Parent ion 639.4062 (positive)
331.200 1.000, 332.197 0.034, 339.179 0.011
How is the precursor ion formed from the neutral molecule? [2M+Na]+
Write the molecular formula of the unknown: C17H28N2O3
Degree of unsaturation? 5
MS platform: Bruker timsTOF Pro 2
Which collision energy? 20/40/60 eV combined
Collision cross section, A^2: 256.4
